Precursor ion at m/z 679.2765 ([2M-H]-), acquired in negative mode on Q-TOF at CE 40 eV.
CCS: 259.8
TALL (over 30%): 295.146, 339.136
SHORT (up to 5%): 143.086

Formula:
C19H20N2O4
Structure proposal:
COc1ccc2c(c1)CCCC2CNC(=O)c1cccc(C(=O)O)n1
